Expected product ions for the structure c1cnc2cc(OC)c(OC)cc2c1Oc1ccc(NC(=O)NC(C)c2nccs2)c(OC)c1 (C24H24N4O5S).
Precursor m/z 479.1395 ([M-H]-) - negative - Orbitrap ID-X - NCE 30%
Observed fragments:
83.991;0.071
122.024;0.092
153.012;0.034
310.095;1.000
325.118;0.114
